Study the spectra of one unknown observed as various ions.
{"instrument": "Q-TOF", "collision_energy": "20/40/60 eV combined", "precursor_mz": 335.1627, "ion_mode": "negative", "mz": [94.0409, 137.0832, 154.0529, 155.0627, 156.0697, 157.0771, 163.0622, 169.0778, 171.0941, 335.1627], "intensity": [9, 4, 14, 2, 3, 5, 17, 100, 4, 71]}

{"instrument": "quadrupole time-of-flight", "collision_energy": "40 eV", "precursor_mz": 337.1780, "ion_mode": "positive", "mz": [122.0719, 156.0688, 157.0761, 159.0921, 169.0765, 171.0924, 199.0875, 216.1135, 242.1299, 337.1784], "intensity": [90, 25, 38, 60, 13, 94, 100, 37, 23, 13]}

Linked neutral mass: 336.1700 from 335.1627 as [M-H]-, 336.1707 from 337.1780 as [M+H]+
1. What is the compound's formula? C18H20N6O
2. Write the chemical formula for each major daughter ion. from the [M-H]- precursor, 169.0778 C11H9N2-; 163.0622 C7H7N4O-; 157.0771 C10H9N2-; 154.0529 C10H6N2-; 94.0409 C4H4N3-
3. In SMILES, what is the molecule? O=C(Cn1c(C2CC2)nc2ccccc21)NCCNc1ncccn1
